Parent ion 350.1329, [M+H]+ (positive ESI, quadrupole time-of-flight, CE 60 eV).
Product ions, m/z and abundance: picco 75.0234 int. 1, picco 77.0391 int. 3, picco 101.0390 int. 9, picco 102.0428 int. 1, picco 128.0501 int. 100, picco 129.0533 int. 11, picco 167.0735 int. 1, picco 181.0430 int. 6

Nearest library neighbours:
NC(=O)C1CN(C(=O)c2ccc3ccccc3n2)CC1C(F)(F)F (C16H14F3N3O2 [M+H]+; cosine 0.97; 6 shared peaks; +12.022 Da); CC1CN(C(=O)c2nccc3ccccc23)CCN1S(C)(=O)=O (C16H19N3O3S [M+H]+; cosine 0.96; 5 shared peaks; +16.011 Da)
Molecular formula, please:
C20H19N3OS
Major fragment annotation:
181.0430 C8H9N2OS+; 128.0501 C9H6N+; 77.0391 C6H5+
Any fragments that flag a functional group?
77.0391 = phenyl
Proposed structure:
C=CCN(C(=O)c1ccc2ccccc2n1)c1nc2c(s1)CCCC2
